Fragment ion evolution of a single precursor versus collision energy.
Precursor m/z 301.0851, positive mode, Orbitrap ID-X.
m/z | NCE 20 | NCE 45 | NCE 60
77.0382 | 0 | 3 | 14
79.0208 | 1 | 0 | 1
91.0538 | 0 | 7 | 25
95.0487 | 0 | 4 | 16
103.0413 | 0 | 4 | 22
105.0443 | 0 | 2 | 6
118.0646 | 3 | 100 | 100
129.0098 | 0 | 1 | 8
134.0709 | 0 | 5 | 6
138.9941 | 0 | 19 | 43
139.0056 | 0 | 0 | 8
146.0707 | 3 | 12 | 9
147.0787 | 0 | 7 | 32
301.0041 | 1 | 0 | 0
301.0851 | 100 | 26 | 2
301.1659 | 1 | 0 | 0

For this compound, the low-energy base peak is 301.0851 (C15H14ClN4O+) and the high-energy base peak is 118.0646 (C8H8N+).
1. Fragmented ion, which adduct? [M+H]+
2. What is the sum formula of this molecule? C15H13ClN4O
3. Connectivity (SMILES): Cn1nnc2cc(CNC(=O)c3cccc(Cl)c3)ccc21
4. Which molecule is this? 3-CHLORO-N-[(1-METHYL-1H-1,2,3-BENZOTRIAZOL-5-YL)METHYL]BENZAMIDE
